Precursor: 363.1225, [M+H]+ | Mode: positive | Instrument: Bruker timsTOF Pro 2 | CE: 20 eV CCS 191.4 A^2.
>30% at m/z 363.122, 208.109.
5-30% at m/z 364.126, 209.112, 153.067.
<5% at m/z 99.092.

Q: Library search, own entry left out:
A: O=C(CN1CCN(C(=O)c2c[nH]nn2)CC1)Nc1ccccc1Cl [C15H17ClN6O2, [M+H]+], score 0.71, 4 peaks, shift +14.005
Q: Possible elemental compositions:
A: C10H19ClN10OS (-0.1 ppm), C17H19ClN4O3 (+1.8 ppm), C9H20F2N6O5S (-8.8 ppm), C23H16F2O2 (+9.4 ppm); 118 CHNOPSFCl formulas within 10 ppm
Q: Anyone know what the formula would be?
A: C17H19ClN4O3
Q: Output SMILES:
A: Cc1ocnc1C(=O)N1CCN(CC(=O)Nc2ccccc2Cl)CC1
Q: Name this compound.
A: N-(2-chlorophenyl)-2-[4-(5-methyl-1,3-oxazole-4-carbonyl)piperazin-1-yl]acetamide
